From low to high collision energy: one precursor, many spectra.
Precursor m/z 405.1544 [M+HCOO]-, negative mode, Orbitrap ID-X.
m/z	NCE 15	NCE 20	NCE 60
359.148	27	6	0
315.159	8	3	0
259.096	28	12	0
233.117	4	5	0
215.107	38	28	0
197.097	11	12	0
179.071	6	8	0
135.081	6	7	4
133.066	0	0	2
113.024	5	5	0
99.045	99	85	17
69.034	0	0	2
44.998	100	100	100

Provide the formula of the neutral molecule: C20H24O6
Compound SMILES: C=C1C(=O)OC2C(OC(=O)C(C)=CC)C(C)=CC(=O)C=C(C)CC(O)C12
